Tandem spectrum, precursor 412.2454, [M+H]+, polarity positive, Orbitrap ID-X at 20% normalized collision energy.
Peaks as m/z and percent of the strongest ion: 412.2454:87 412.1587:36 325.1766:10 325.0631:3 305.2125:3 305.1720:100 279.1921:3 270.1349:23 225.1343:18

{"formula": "C21H29N7O2", "name": "4-AMINO-N-BENZYL-2-(4-{[(PROPAN-2-YL)CARBAMOYL]METHYL}PIPERAZIN-1-YL)PYRIMIDINE-5-CARBOXAMIDE", "smiles": "CC(C)NC(=O)CN1CCN(c2ncc(C(=O)NCc3ccccc3)c(N)n2)CC1"}
